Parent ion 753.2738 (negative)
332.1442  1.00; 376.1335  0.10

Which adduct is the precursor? [2M-H]-. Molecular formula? C18H23N3O4S. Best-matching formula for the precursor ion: C36H45N6O8S2-. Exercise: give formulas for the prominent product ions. 376.1335 C18H22N3O4S-. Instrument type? Bruker timsTOF Pro 2. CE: 20 eV. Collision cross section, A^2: 258.5.
